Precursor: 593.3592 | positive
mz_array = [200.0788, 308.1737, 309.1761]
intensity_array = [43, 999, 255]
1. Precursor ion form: [2M+Na]+
2. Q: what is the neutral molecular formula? C17H23N3O
3. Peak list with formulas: 308.1737 C17H23N3NaO+; 200.0788 C9H11N3NaO+
4. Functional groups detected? amide, pyrimidine
5. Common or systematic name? 1-{1-cyclopropyl-2-azaspiro[3.3]heptan-2-yl}-3-(2-methylpyrimidin-4-yl)propan-1-one
6. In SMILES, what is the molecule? Cc1nccc(CCC(=O)N2CC3(CCC3)C2C2CC2)n1
7. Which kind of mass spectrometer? Bruker timsTOF Pro 2
8. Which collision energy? stepped 20/40/60 eV
9. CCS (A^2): 247.4
